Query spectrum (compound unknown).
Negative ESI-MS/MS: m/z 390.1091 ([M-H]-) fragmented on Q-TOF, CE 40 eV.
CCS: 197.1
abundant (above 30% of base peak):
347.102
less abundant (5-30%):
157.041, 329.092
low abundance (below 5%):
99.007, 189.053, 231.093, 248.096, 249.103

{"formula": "C19H16F3N3O3", "smiles": "Cc1cc(-c2nnco2)ccc1NC(=O)c1ccc(COCC(F)(F)F)cc1"}
